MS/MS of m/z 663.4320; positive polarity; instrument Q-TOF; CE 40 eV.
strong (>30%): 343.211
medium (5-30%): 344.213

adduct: [2M+Na]+
formula: C17H28N4O2
fragments: 343.211 C17H28N4NaO2+
